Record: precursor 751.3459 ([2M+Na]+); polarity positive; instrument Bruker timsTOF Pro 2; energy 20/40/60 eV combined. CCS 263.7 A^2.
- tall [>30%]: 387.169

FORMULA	C22H24N2O3
FRAGMENTS	387.169 C22H24N2NaO3+
